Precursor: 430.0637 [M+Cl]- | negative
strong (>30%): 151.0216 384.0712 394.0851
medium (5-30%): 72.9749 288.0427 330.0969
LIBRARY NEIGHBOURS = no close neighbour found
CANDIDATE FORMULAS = C13H22F4NO4PS (-0.1 ppm), C20H17N3O4S (+0.8 ppm), C10H21ClF2N5O5P (+1.5 ppm), C18H19FNO6P (+2.3 ppm), C19H22ClNO4S (-3.8 ppm); 84 CHNOPSFCl formulas within 5 ppm
FORMULA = C20H17N3O4S
NEUTRAL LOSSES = ClH (hydrogen chloride) to 394.0851
RDBE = 14
NAME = Balaglitazone
SMILES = Cn1c(COc2ccc(CC3SC(=O)NC3=O)cc2)nc2ccccc2c1=O
INSTRUMENT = Orbitrap ID-X
COLLISION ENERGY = NCE 15/20/60 merged
